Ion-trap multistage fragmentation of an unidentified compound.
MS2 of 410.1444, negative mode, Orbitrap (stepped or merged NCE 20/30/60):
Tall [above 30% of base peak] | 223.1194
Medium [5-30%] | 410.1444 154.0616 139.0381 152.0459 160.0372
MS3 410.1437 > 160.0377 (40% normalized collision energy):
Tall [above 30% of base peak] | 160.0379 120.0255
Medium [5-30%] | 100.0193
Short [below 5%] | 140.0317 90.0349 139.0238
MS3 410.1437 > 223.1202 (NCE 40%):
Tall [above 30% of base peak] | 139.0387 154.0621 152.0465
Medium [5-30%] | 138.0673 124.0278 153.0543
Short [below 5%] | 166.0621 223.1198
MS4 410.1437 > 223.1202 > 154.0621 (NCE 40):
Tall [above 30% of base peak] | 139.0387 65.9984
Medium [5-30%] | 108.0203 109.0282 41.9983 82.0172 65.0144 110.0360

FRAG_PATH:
C18H19F3N5O3- -(C11H14N4O3)-> C7H5F3N-
C18H19F3N5O3- -(C8H4F3NO)-> C10H15N4O2- -(C4H7N)-> C6H8N3O2-
Adduct	[M-H]-
Formula	C18H20F3N5O3
Smiles	COc1cc(N2CCN(C(=O)Nc3cccc(C(F)(F)F)c3)CC2)nc(OC)n1
